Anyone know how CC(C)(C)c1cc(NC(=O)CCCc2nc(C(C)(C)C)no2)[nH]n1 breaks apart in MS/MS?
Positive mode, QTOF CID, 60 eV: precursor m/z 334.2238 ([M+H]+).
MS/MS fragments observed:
84.0558 100 C3H6N3+
110.0353 10 C4H4N3O+
110.0715 8 C5H8N3+
120.0560 13 C6H6N3+
124.0868 15 C6H10N3+
125.0949 22
134.0717 6 C7H8N3+
140.1186 79 C7H14N3+
150.1026 6 C8H12N3+
152.0816 5 C7H10N3O+
160.0871 6 C9H10N3+
161.0946 20
164.1180 6 C9H14N3+
166.0974 6 C8H12N3O+
176.1186 56 C10H14N3+
190.1341 7 C11H16N3+
